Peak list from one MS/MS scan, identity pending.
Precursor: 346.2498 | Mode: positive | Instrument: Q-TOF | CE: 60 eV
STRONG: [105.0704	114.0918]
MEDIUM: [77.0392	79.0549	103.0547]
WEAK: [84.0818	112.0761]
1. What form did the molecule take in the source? [M+H]+
2. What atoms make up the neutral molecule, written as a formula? C20H31N3O2
3. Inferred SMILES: Cc1ccc(CN2CCCN(C(=O)CN3CCOCC3C)CC2)cc1
